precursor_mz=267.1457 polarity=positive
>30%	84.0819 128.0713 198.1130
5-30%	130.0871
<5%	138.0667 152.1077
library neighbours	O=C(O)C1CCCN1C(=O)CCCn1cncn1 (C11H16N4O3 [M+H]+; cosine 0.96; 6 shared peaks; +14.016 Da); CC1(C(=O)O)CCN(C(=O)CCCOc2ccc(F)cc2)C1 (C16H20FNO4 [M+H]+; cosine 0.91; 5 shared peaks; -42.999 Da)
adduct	[M+H]+
formula	C12H18N4O3
precursor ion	C12H19N4O3+
smiles	O=C(O)C1CCCCN1C(=O)CCCn1cncn1
name	(2R)-1-[4-(1H-1,2,4-triazol-1-yl)butanoyl]piperidine-2-carboxylic acid
instrument	Bruker timsTOF Pro 2
collision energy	40 eV
ccs	156.8
